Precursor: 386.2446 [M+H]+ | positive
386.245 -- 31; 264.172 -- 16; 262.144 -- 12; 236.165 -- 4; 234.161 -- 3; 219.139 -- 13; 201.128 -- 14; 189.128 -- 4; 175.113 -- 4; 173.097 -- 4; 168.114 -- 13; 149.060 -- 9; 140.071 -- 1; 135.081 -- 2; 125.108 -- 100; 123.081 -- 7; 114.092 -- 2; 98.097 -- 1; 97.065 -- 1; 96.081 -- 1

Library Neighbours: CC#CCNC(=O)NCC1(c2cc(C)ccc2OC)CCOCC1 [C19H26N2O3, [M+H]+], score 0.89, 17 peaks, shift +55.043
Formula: C22H31N3O3
Groups: methoxy, nitrile, urea, benzene ring
Smiles: COc1ccc(C)cc1C1(CNC(=O)NC2CCCCC2C#N)CCOCC1
Instrument: Bruker timsTOF Pro 2
Collision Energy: 20 eV
Ccs: 194.2
